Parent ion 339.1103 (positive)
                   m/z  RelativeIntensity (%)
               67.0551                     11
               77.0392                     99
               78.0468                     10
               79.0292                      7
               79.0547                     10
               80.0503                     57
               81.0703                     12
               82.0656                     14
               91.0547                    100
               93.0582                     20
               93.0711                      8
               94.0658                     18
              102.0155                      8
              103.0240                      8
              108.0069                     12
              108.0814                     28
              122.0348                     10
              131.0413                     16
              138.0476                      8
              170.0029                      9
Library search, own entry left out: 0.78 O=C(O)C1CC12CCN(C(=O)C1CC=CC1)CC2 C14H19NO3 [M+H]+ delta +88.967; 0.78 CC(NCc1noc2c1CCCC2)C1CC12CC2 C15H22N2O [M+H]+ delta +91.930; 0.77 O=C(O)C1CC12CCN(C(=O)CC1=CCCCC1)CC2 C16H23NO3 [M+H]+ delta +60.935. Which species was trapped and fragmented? [M+H]+. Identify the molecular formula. C12H17F3N4O2S. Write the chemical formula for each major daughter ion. 131.0413 C5H5F2N2+; 91.0547 C7H7+; 82.0656 C5H8N+. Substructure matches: primary amine, sulfonamide, pyrazole, trifluoromethyl. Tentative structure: S(=O)(=O)(NC1CC(N)C12CCC2)c1c(C(F)(F)F)cnn1C. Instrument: Bruker timsTOF Pro 2. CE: 60 eV. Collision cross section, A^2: 169.1.
